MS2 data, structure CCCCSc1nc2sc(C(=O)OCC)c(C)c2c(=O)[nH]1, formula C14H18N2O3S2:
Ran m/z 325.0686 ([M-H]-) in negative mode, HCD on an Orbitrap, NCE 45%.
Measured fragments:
41.998[11.9] | 57.975[100.0] | 195.976[7.1] | 237.033[2.9] | 253.047[3.9] | 269.005[22.4] | 325.068[3.1]
